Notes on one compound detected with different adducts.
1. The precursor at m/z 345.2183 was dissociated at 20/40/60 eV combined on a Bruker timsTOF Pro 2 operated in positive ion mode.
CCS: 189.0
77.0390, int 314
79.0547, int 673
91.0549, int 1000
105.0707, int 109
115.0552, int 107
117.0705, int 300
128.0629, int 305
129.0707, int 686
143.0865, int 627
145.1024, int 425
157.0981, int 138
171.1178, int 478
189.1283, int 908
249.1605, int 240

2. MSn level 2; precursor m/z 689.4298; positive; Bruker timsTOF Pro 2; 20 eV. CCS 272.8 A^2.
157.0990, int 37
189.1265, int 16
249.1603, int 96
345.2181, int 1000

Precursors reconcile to 344.2110 from 345.2183 as [M+H]+, 344.2113 from 689.4298 as [2M+H]+.
FORMULA: C20H28N2O3
FRAGMENTS: from the [M+H]+ precursor, 189.1283 C13H17O+; 143.0865 C11H11+; 129.0707 C10H9+; 91.0549 C7H7+; 79.0547 C6H7+
SMILES: O=C(NC1C=CC(CO)C1)NC(CC1CCOCC1)c1ccccc1
NAME: 3-[(1S,4R)-4-(hydroxymethyl)cyclopent-2-en-1-yl]-1-[2-(oxan-4-yl)-1-phenylethyl]urea
